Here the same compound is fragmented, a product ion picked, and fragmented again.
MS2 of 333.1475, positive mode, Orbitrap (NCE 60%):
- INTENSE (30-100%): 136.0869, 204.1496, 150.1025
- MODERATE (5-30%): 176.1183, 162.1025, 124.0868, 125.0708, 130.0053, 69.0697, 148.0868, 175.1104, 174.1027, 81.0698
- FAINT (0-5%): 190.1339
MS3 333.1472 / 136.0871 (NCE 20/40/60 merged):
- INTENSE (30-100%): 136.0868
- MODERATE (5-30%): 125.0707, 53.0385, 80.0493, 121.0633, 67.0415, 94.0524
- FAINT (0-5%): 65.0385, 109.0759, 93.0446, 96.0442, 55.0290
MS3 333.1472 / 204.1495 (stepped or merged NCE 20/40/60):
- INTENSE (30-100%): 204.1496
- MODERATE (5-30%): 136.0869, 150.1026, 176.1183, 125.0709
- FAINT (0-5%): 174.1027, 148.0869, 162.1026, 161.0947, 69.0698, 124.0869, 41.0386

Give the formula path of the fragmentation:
C17H22ClN4O+, minus C10H12ClNO gives C7H10N3+
C17H22ClN4O+, minus C5H4ClNO gives C12H18N3+
What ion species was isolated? [M+H]+. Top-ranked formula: C17H21ClN4O. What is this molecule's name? 2-(4-{[(3-chloropyridin-4-yl)oxy]methyl}piperidin-1-yl)-5-ethylpyrimidine. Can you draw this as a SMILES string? CCc1cnc(N2CCC(COc3ccncc3Cl)CC2)nc1.
